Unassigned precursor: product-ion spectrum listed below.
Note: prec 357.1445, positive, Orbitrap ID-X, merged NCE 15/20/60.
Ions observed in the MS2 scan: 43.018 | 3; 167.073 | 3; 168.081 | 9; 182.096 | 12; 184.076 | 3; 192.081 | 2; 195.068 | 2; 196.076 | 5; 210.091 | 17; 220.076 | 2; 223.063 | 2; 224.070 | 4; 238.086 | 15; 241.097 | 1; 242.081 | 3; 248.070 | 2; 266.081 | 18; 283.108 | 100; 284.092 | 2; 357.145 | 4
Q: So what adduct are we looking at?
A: [M+H]+
Q: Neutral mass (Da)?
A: 356.1372
Q: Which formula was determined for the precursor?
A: C19H21N2O5+
Q: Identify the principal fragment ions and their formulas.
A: 283.108 C16H15N2O3+, 266.081 C16H12NO3+, 210.091 C14H12NO+
Q: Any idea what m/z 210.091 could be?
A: C14H12NO+
Q: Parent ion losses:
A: C3H6O2 (C3H6O2 (methyl acetate or propionic acid)) to 283.108
Q: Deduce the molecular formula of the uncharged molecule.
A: C19H20N2O5
Q: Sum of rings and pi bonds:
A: 11
Q: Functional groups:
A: ester, lactam, ketone, benzene ring
Q: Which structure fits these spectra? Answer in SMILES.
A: CCOC(=O)C1=C(N)OC(C)=C(C(C)=O)C12C(=O)N(C)c1ccccc12
Q: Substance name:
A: ethyl 5'-acetyl-2'-amino-1,6'-dimethyl-2-oxo-1,2-dihydrospiro[indole-3,4'-pyran]-3'-carboxylate
